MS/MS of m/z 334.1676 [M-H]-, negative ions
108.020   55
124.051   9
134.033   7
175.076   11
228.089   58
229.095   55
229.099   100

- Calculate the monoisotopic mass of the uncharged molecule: 335.1746
- Neutral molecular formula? C19H21N5O
- Does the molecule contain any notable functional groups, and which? amide; benzene ring; pyrazole
- SMILES: CC(c1ccccc1)n1cc(NC(=O)c2cn(C)nc2C2CC2)cn1
- Instrument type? Bruker timsTOF Pro 2
- Which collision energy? 40 eV
- CCS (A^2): 196.9
